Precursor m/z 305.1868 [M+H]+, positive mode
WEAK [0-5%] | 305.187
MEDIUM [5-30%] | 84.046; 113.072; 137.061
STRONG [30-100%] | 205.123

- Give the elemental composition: C17H24N2O3
- Translate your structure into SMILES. COc1ccc(CNC(=O)N2CCC2)cc1OC1CCCC1
- Instrument: Bruker timsTOF Pro 2
- Energy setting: 20 eV
- Collision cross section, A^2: 180.2
